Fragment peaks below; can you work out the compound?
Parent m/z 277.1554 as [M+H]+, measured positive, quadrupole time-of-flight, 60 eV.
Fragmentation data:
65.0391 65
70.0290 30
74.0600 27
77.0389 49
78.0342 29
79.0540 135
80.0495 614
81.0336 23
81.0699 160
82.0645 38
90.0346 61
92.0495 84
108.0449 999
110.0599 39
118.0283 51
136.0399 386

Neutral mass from [M+H]+: 277.1554 - 1.0073 = 276.1481 Da.
Tolerance 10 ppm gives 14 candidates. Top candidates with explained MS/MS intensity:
C8H20N8OS +0.2 ppm, 96%
C15H20N2O3 +2.6 ppm, 100%
C9H21N6O2P +6.4 ppm, 82%
C8H17FN8O2 +8.2 ppm, 84%
Since C15H20N2O3 explains more fragment intensity than any rival, it was chosen (+2.6 ppm, RDBE 7).
Fragment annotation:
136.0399 C7H6NO2+, loss of C8H15NO
108.0449 C6H6NO+, loss of C9H15NO2
81.0699 C6H9+, loss of C9H12N2O3
80.0495 C5H6N+, loss of C10H15NO3
79.0540 C6H7+, loss of C9H14N2O3
Structural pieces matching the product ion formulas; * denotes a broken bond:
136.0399 *C(=O)c1c[nH]c(=O)cc1C
108.0449 *c1c[nH]c(=O)cc1C
81.0699 *CC1(*)CCCC1
79.0540 *CC1(*)CCCC1
Pretty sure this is 4-methyl-5-{6-oxa-9-azaspiro[4.5]decane-9-carbonyl}-1,2-dihydropyridin-2-one, C15H20N2O3, SMILES Cc1cc(=O)[nH]cc1C(=O)N1CCOC2(CCCC2)C1.
